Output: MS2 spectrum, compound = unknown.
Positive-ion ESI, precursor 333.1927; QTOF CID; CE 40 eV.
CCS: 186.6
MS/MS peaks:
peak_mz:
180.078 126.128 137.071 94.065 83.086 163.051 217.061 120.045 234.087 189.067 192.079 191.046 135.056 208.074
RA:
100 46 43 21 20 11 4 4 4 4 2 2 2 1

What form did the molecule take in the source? [M+H]+. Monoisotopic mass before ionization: 332.1848. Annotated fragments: 217.061 C11H9N2O3+, 180.078 C8H10N3O2+, 163.051 C8H7N2O2+, 137.071 C7H9N2O+, 126.128 C8H16N+, 120.045 C7H6NO+, 94.065 C6H8N+, 83.086 C6H11+. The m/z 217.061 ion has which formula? C11H9N2O3+. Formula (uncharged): C17H24N4O3. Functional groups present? amide, tertiary amine, benzene ring. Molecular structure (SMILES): CN(CC(=O)Nc1cc(C(N)=O)cc(C(N)=O)c1)C1CCCCC1.
